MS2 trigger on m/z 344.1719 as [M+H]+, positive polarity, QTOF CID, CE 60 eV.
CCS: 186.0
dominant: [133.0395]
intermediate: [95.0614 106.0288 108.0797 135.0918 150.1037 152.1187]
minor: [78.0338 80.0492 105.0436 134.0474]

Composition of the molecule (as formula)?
C17H21N5O3
Structure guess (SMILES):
COC(=O)Cc1cccc(NC(=O)N2CCC(c3c[nH]cn3)CC2)n1
